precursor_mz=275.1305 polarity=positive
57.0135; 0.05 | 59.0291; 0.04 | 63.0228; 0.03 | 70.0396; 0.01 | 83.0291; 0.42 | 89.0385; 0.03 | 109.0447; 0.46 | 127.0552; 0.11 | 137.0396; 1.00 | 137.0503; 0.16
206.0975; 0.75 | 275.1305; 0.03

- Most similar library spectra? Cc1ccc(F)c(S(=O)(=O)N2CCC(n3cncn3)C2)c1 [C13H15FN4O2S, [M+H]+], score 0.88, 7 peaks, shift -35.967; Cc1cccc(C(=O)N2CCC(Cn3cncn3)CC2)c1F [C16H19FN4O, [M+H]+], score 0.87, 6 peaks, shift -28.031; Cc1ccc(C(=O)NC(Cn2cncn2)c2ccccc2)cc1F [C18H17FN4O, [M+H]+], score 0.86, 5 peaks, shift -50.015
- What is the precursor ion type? [M+H]+
- Proposed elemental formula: C14H15FN4O
- Key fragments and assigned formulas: 206.0975 C12H13FNO+, 137.0396 C8H6FO+, 109.0447 C7H6F+
- Identify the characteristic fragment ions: 109.0447 = fluorobenzyl
- Functional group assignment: amide, benzene ring, aryl fluoride
- In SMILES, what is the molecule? C1C(NC(=O)c2ccc(F)c(C)c2)CC1n1cncn1
- MS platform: Orbitrap ID-X, MSn scans merged into one pseudo-MS2
- CE: stepped or merged NCE 15/20/40/60
